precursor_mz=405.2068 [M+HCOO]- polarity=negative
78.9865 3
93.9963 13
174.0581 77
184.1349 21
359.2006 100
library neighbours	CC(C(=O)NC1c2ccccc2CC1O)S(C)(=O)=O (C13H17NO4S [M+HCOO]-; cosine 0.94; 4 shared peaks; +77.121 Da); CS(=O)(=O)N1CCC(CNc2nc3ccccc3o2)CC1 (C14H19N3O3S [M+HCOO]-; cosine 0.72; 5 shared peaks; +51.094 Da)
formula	C17H32N2O4S
neutral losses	CH2O2 (formic acid from the adduct) to 359.2006
rdbe	3
groups	amide, alcohol, sulfonamide, piperidine
smiles	CC(C)(C(=O)NCC1CCN(S(C)(=O)=O)CC1)C1CCC(O)CC1
instrument	Bruker timsTOF Pro 2
collision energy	40 eV
ccs	196.7
